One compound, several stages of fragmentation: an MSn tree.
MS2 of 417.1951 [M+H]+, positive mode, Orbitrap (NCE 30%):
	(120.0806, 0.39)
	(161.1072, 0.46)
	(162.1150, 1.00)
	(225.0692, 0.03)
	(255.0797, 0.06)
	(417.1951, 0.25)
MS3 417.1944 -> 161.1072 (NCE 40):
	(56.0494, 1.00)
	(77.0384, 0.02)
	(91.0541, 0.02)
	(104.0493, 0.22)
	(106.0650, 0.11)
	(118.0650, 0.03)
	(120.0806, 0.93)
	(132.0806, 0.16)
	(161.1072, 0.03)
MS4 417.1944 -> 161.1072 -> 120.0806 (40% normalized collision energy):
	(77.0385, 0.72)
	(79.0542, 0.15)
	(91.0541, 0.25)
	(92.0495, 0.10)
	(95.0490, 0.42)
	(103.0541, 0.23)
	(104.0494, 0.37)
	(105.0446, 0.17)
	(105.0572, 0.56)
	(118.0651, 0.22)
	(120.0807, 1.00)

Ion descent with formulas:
C21H29N4O3S+ -(C11H16N2O3S)-> C10H13N2+ -(C2H3N)-> C8H10N+
Molecular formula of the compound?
C21H28N4O3S
Which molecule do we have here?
2-(2-METHYLPROPYL)-7-[(4-PHENYLPIPERAZIN-1-YL)SULFONYL]-1H,2H,3H,4H-PYRROLO[1,2-A]PYRAZIN-1-ONE
Translate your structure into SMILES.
CC(C)CN1CCn2cc(S(=O)(=O)N3CCN(c4ccccc4)CC3)cc2C1=O
